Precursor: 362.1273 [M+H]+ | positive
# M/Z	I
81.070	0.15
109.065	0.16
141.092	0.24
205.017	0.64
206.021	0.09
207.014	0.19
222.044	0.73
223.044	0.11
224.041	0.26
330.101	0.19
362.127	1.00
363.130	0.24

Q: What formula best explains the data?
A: C18H20ClN3O3
Q: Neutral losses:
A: CH4O (methanol) to 330.101
Q: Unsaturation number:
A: 10
Q: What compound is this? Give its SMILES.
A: O(C)C(=O)C1CCC(NC(=O)c2cn(-c3cccc(Cl)c3)cn2)CC1
Q: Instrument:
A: Bruker timsTOF Pro 2
Q: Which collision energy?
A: 20 eV
Q: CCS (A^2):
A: 189.3
